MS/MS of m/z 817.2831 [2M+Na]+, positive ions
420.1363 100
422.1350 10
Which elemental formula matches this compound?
C21H23N3O3S
How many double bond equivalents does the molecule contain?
12
Which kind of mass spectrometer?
Bruker timsTOF Pro 2
Energy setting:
40 eV
CCS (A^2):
274.6
